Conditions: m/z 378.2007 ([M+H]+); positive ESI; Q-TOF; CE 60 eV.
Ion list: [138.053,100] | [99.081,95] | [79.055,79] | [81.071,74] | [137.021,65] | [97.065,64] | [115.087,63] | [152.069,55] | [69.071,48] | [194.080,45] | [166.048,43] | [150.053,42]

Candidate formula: C17H26F3N3O3
Q: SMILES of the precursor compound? C1C(=O)N(C)CCN1C(=O)C1CN(CC2CCOCC2)CC1C(F)(F)F
